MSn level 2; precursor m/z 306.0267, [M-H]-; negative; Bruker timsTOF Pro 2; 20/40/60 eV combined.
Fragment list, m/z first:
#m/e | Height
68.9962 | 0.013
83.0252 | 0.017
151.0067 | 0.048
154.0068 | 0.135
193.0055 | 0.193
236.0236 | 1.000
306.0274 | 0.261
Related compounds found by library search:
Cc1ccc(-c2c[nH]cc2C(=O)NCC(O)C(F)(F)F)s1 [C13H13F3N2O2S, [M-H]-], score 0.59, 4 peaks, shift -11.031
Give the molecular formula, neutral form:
C11H9ClF3N3O2
Seeing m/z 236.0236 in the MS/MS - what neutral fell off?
CHF3
Any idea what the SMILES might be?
OC(CNc1nnc(-c2cccc(Cl)c2)o1)C(F)(F)F
